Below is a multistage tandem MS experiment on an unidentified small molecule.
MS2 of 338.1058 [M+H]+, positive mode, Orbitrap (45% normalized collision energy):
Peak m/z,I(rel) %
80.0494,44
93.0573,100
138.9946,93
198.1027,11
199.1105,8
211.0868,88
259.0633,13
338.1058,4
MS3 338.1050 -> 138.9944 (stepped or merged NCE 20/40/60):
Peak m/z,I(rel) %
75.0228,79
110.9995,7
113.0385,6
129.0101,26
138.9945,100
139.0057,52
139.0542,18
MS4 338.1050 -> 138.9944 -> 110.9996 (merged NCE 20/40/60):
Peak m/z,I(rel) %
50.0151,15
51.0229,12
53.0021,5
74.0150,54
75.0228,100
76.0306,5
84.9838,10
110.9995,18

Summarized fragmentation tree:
C19H17ClN3O+ -(C12H13N3)-> C7H4ClO+ -(CO)-> C6H4Cl+
formula: C19H16ClN3O
smiles: O=C(Nc1cccc(NCc2ccncc2)c1)c1ccccc1Cl
name: 2-chloro-N-{3-[(4-pyridinylmethyl)amino]phenyl}benzamide
